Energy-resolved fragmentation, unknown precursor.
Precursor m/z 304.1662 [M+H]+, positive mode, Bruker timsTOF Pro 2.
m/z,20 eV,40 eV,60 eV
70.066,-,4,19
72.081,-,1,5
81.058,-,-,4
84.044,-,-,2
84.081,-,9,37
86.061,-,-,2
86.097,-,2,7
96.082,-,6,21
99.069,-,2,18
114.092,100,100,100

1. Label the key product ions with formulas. 114.092 C6H12NO+, 99.069 C5H9NO+, 96.082 C6H10N+, 84.081 C5H10N+, 70.066 C4H8N+
2. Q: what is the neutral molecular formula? C16H21N3O3
3. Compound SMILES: COc1cc(-c2noc(CN3CCOC(C)C3)n2)ccc1C
4. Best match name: 4-{[3-(3-methoxy-4-methylphenyl)-1,2,4-oxadiazol-5-yl]methyl}-2-methylmorpholine
